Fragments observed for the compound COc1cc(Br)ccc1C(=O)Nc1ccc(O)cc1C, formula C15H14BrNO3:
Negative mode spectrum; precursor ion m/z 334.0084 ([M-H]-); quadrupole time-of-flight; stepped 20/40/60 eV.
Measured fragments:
[78.919,67] Br-; [120.045,13] C7H6NO-; [148.041,94] C8H6NO2-; [286.958,7] C13H6BrNO2-; [301.983,22] C14H9BrNO2-
[318.985,18] C14H10BrNO3-; [334.008,100] C15H13BrNO3-
CCS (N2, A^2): 170.4
